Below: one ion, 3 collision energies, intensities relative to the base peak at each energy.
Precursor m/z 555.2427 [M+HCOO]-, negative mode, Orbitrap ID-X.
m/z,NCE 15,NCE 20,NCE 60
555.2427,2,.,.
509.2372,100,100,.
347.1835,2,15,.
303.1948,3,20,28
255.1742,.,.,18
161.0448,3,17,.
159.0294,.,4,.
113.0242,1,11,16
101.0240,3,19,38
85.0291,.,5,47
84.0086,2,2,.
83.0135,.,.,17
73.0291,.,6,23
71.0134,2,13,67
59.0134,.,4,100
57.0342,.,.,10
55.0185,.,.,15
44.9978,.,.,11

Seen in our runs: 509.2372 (C26H37O10-) tops the low-energy scan, 59.0134 (C2H3O2-) tops the high-energy scan.
Dominant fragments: 509.2372 C26H37O10-; 347.1835 C20H27O5-; 303.1948 C19H27O3-; 255.1742 C18H23O-; 161.0448 C6H9O5-; 113.0242 C5H5O3-; 101.0240 C4H5O3-; 85.0291 C4H5O2-
Candidate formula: C26H38O10
Structure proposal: C=C1CCC2C(C)(COC3OC(CO)C(O)C(O)C3O)C(O)CCC2(C)C1C(=O)CC1=CCOC1=O
